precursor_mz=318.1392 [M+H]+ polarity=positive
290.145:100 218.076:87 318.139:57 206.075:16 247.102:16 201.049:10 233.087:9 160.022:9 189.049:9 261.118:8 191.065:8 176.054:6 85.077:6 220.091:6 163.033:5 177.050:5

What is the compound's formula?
C15H19N5OS
Give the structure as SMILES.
C1CCc2sc3nc(CN4CCNC(=O)C4)nc(N)c3c2C1
Can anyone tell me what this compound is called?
4-({3-amino-8-thia-4,6-diazatricyclo[7.4.0.0,2,7]trideca-1(9),2,4,6-tetraen-5-yl}methyl)piperazin-2-one
Instrument:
Bruker timsTOF Pro 2
Collision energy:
stepped 20/40/60 eV
CCS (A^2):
178.3
